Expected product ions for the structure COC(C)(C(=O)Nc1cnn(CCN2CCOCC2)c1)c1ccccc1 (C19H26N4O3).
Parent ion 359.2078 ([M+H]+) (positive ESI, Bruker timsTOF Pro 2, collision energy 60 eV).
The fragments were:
[70.0659, 20]; [84.0816, 15]; [86.0974, 5]; [100.0762, 5]; [103.0549, 3]; [114.0919, 100]
